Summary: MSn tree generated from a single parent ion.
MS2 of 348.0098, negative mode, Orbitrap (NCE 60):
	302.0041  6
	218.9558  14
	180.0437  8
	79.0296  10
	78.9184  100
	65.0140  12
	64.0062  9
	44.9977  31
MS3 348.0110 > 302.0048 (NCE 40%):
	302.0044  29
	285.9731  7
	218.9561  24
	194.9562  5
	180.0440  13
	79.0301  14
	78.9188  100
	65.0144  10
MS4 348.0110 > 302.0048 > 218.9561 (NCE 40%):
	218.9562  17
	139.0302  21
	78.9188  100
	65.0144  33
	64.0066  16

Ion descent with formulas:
C13H11BrN5O2- -(CH2O2)-> C12H9BrN5-
Q: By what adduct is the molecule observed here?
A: [M+HCOO]-
Q: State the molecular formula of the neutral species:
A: C12H10BrN5
Q: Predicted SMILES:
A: n1cnc2c(cnn2-c2cccc(Br)c2)c1NC
